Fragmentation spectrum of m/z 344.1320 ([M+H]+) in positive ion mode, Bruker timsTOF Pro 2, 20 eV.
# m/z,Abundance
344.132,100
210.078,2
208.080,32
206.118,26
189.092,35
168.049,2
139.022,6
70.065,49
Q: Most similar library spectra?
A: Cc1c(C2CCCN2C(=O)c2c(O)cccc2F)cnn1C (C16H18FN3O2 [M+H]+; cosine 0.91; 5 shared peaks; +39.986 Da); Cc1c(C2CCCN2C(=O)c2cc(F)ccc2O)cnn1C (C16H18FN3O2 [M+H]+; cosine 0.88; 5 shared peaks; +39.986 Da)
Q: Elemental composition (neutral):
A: C19H21NO3S
Q: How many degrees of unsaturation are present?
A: 10
Q: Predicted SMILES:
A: O=C(CCc1ccsc1)N1CCCC1c1cccc2c1OCCO2
